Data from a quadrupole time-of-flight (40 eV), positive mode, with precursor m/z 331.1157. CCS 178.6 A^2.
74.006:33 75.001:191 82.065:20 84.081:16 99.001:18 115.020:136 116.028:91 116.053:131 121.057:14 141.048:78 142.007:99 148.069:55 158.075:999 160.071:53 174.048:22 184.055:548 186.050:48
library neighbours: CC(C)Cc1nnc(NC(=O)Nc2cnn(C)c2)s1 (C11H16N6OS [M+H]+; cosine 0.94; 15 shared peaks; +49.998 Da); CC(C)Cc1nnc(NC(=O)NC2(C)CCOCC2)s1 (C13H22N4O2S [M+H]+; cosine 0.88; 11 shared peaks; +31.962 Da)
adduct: [M+H]+
formula: C12H16F2N6OS
groups: urea, pyrazole
smiles: CC(C)Cc1nnc(NC(=O)Nc2cnn(CC(F)F)c2)s1
